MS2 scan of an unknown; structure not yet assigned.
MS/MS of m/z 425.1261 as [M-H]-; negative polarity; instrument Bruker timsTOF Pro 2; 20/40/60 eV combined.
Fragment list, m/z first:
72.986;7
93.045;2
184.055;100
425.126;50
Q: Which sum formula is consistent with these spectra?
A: C19H21F3N4O2S
Q: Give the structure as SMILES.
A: O=C(Nc1nnc(C2CCOCC2)s1)NC1(c2cccc(C(F)(F)F)c2)CCC1
